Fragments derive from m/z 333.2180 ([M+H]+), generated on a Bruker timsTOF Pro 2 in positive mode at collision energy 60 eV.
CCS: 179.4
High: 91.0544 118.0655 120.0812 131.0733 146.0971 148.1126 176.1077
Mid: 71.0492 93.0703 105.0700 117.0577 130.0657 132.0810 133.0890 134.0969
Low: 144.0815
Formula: C19H28N2O3
Rdbe: 7
Smiles: CCC1OCCCC1C(=O)NCc1ccccc1N1CCOCC1
